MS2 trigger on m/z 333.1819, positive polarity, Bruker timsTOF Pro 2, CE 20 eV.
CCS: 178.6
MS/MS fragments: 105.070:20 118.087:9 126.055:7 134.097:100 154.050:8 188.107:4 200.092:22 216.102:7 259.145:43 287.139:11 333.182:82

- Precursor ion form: [M+H]+
- Neutral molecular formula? C18H24N2O4
- Detected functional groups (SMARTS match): ester, amide, lactam, benzene ring
- Report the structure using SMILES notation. CCOC(=O)C(C)NC(=O)C1CC(=O)N(CCc2ccccc2)C1
- Identified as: ethyl 2-{[5-oxo-1-(2-phenylethyl)pyrrolidin-3-yl]formamido}propanoate
